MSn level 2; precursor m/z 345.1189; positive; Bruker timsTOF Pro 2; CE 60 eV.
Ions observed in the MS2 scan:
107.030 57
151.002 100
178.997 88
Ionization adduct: [M+H]+. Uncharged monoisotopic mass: 344.1107. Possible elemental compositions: C15H24Cl2F2O2 (-1.5 ppm), C15H20O9 (+2.6 ppm), C17H17FN4OS (+2.7 ppm), C20H16N4S (+6.0 ppm), C13H26Cl2N2O2S (+7.0 ppm); 81 CHNOPSFCl formulas within 10 ppm. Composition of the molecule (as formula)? C17H17FN4OS. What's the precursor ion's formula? C17H18FN4OS+. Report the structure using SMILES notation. CC(C)c1nnc2n1CCN(C(=O)c1cc3c(F)cccc3s1)C2.
